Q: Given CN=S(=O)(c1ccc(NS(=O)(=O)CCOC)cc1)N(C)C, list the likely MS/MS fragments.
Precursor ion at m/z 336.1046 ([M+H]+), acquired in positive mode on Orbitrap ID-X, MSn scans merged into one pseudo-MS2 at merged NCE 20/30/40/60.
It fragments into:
59.049 (877, C3H7O+), 65.039 (77), 93.057 (113, C6H7N+), 94.065 (59, C6H8N+), 95.049 (47), 104.049 (69), 119.061 (182), 120.068 (213), 121.076 (209), 123.011 (243, C3H7O3S+), 147.092 (183), 168.035 (53, C7H8N2OS+), 211.054 (129), 243.080 (999), 291.047 (256, C10H15N2O4S2+), 336.105 (320, C12H22N3O4S2+)
